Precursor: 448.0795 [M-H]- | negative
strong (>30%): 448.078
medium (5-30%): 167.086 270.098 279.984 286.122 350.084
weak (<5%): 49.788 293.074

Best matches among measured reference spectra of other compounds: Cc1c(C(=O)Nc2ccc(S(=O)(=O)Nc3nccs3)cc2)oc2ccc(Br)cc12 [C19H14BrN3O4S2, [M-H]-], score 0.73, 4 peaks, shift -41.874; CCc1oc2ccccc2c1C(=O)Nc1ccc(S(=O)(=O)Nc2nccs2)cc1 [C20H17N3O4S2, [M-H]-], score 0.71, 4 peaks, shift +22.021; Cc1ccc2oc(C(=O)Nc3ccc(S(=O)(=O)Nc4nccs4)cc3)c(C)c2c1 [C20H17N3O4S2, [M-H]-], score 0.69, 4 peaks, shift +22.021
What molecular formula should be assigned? C23H19N3O3S2
What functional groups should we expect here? amide; sulfonamide; benzene ring; thiazole
What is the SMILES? c1(NS(=O)(=O)c2ccc(NC(=O)C(c3ccccc3)c3ccccc3)cc2)nccs1
Instrument: Orbitrap ID-X
Energy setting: NCE 20%
